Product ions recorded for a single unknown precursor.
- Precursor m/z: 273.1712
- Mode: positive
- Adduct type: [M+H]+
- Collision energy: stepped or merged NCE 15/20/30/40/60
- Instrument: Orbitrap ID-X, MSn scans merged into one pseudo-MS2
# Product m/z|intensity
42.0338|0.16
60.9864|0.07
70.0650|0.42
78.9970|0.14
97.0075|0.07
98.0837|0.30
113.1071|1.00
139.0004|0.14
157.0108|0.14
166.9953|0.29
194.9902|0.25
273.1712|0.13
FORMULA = C15H20N4O
SMILES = c1(Cc2ccccc2)noc(CN2CCNC(C)C2)n1
